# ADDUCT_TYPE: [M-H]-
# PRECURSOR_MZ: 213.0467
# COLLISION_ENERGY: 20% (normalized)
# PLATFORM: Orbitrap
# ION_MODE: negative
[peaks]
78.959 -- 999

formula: C5H15N2O3PS
fragments: 78.959 O3P-
class: Organothiophosphorus compounds
groups: primary amine; secondary amine
smiles: NCCCNCCSP(=O)(O)O
name: amifostine
